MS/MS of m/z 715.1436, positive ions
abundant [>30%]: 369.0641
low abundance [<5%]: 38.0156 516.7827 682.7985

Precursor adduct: [2M+Na]+
What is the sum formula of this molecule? C14H19ClN2O4S
Which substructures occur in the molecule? amide, methoxy, sulfonamide, benzene ring, piperidine, aryl chloride
Annotation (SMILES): COc1cc(Cl)ccc1C(=O)N1CCC(CS(N)(=O)=O)CC1
Which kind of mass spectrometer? Bruker timsTOF Pro 2
Energy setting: stepped 20/40/60 eV
CCS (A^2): 249.3
